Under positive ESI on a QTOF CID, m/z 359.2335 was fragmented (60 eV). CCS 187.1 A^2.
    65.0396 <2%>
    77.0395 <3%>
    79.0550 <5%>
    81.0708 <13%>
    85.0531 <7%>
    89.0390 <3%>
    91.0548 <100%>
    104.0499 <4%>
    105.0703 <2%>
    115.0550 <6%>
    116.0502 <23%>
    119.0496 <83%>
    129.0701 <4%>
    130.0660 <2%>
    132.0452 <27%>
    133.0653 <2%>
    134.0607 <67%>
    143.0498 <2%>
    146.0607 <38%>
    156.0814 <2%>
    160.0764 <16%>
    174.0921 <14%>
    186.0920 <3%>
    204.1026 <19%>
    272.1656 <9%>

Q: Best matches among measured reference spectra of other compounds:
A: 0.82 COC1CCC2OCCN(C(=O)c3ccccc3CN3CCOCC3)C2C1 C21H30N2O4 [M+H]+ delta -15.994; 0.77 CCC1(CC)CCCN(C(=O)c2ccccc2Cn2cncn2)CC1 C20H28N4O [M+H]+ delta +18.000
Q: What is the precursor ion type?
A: [M+H]+
Q: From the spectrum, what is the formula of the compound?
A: C21H30N2O3
Q: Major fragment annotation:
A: 204.1026 C12H14NO2+; 160.0764 C10H10NO+; 146.0607 C9H8NO+; 134.0607 C8H8NO+; 132.0452 C8H6NO+; 119.0496 C8H7O+; 116.0502 C8H6N+; 91.0548 C7H7+
Q: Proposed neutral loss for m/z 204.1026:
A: C9H17NO
Q: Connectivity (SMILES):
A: CC1COC2(CCCC2)CN1C(=O)c1ccccc1CN1CCOCC1
Q: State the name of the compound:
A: 8-methyl-9-{2-[(morpholin-4-yl)methyl]benzoyl}-6-oxa-9-azaspiro[4.5]decane
